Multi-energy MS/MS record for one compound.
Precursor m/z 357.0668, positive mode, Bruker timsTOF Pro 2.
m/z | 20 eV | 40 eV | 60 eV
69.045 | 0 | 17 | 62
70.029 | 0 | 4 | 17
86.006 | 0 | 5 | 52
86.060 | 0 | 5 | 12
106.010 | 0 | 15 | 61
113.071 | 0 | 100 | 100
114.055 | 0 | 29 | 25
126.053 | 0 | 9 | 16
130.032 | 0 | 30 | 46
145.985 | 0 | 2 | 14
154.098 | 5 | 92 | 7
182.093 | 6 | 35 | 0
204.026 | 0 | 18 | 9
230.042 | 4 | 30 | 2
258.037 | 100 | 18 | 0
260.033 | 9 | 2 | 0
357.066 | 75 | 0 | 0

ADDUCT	[M+H]+
FRAGMENTS	258.037 C9H12N3O2S2+, 230.042 C8H12N3OS2+, 126.053 C4H7F3N+, 106.010 C3H2F2NO+, 86.060 C4H8NO+, 86.006 C3H4NS+, 70.029 C3H4NO+
FORMULA	C11H15F3N4O2S2
SMILES	CC(Sc1nnc(N2CCOCC2)s1)C(=O)NCC(F)(F)F
